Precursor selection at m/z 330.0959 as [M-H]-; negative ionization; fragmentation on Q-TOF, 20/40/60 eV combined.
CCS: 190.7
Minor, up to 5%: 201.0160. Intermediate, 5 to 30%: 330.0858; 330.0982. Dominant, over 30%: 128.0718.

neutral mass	331.1031
candidate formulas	C15H16F3NO4 (+0.1 ppm), C10H17ClF3N5O2 (+2.7 ppm), C12H18ClN5O4 (-4.7 ppm), C15H17ClF3N3 (-9.5 ppm); 62 CHNOPSFCl formulas within 10 ppm
formula	C15H16F3NO4
smiles	O=C(O)C1CCN(C(=O)Cc2ccc(OC(F)(F)F)cc2)CC1
